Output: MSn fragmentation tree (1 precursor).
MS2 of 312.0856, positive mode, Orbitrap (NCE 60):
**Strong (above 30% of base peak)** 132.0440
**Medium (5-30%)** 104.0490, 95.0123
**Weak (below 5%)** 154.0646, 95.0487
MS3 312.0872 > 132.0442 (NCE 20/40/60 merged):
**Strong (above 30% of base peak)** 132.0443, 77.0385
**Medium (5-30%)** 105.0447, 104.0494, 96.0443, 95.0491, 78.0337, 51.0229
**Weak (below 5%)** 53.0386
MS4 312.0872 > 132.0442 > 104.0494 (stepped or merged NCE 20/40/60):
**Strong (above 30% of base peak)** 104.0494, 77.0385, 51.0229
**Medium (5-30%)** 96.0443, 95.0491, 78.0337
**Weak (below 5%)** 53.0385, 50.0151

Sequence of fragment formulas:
C17H14NO5+ -(C9H8O4)-> C8H6NO+ -(CO)-> C7H6N+
adduct	[M+H]+
formula	C17H13NO5
smiles	O=C(Nc1ccccc1COC(=O)c1ccco1)c1ccco1
